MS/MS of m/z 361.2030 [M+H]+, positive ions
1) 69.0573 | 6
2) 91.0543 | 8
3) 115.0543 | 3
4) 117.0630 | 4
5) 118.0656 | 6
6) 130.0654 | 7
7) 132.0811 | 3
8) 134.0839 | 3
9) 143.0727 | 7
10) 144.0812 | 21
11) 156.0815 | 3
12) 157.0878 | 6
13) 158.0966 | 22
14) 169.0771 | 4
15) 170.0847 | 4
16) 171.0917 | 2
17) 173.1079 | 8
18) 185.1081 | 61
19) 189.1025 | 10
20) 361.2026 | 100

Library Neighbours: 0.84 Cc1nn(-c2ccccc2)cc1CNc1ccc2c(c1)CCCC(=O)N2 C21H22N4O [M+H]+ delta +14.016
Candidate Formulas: C22H24N4O (+2.0 ppm), C21H29ClN2O (-3.1 ppm), C17H30FN2O3P (-5.8 ppm); 50 CHNOPSFCl formulas within 10 ppm
Formula: C22H24N4O
Fragments: 185.1081 C12H13N2+; 158.0966 C11H12N+; 144.0812 C10H10N+
Groups: lactam; aniline nitrogen; benzene ring; pyrazole
Smiles: Cc1cccc(-n2cc(CNc3ccc4c(c3)CCCC(=O)N4)c(C)n2)c1
Instrument: Bruker timsTOF Pro 2
Collision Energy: 20/40/60 eV combined
Ccs: 199.7
